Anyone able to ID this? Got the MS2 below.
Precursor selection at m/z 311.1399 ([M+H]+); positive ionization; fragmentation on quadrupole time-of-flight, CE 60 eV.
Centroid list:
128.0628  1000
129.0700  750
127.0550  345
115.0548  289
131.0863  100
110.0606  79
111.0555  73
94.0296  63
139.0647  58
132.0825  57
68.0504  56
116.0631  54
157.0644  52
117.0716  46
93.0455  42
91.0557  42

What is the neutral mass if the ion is [M+H]+? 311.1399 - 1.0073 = 310.1326 Da.
39 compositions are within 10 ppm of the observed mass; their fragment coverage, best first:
C11H18N8OS +0.6 ppm, 100%
C15H19FN2O4 -0.8 ppm, 100%
C18H18N2O3 +2.8 ppm, 100%
Candidate C18H18N2O3 preferred (+2.8 ppm, RDBE 11); candidates such as C11H18N8OS achieve the same coverage only with more heteroatom kinds.
Going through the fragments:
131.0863 C10H11+, loss of C8H8N2O3
129.0700 C10H9+, loss of C8H10N2O3
128.0628 C10H8+, loss of C8H11N2O3
127.0550 C10H7+, loss of C8H12N2O3
115.0548 C9H7+, loss of C9H12N2O3
Thus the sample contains 1'-[(3,5-dimethyl-1,2-oxazol-4-yl)methyl]-2,3-dihydrospiro[indene-1,3'-pyrrolidine]-2',5'-dione (C18H18N2O3), drawn as Cc1noc(C)c1CN1C(=O)CC2(CCc3ccccc32)C1=O.
